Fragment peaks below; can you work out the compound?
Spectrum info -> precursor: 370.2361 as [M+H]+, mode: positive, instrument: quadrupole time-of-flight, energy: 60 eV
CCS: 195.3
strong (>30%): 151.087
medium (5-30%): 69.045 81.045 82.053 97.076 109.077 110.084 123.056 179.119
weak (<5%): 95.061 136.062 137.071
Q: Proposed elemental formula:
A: C19H27N7O
Q: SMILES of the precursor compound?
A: CCn1ccnc1C1OCCCC1Nc1ncnc2c1cnn2C(C)(C)C
Q: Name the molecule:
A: 1-tert-butyl-N-[(2S,3S)-2-(1-ethyl-1H-imidazol-2-yl)oxan-3-yl]-1H-pyrazolo[3,4-d]pyrimidin-4-amine
